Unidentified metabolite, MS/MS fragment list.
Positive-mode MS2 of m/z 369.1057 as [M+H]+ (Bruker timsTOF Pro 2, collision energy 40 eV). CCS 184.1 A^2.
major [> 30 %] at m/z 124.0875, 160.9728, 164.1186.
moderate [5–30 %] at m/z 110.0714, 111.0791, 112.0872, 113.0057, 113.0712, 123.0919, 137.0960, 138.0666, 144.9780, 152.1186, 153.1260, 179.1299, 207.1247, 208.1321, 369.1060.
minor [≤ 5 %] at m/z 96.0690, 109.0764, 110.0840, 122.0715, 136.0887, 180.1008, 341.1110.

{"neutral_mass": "368.0977", "precursor_ion": "C15H21N4O3S2+", "fragments": "207.1247 C10H15N4O+, 179.1299 C9H15N4+, 164.1186 C9H14N3+, 160.9728 C5H5O2S2+, 144.9780 C5H5OS2+, 124.0875 C6H10N3+, 123.0919 C7H11N2+, 113.0712 C5H9N2O+", "formula": "C15H20N4O3S2", "groups": "lactam; sulfonamide; thiophene; pyrazole", "smiles": "Cc1cc(N2CCCC(NS(=O)(=O)c3ccc(C)s3)C2=O)n(C)n1", "name": "N-[1-(1,3-dimethyl-1H-pyrazol-5-yl)-2-oxopiperidin-3-yl]-5-methylthiophene-2-sulfonamide"}
